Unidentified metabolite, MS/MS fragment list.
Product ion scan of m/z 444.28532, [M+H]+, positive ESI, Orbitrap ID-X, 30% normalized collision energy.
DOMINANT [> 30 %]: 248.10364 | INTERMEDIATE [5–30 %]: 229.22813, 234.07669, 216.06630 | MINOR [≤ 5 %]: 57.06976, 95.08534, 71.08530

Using [M+H]+, the arithmetic 444.28532 - 1.0073 gives 443.2780 Da for M.
Within 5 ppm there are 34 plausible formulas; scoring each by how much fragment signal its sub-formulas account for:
C23H39F2N3OS -0.3 ppm, 100%
C25H37N3O4 -0.8 ppm, 100%
C18H37N9O2S -2.4 ppm, 100%
C20H40F3N3O2S -2.9 ppm, 100%
C22H38FN3O5 -3.4 ppm, 100%
Tied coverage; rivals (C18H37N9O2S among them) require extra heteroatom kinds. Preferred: C25H37N3O4, -0.8 ppm, RDBE 9.
Key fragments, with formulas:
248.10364 C12H14N3O3+, loss of C13H24O
229.22813 C13H29N2O+, loss of C12H9NO3
216.06630 C12H10NO3+, loss of C13H28N2O
57.06976 C4H9+, loss of C21H29N3O4; butyl cation
Class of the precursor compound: Quinolines and derivatives / Quinoline carboxamides
Taken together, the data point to CCCCCCCCCCCCC(=O)NNC(=O)c1c(O)c2ccccc2n(CC)c1=O (C25H37N3O4).
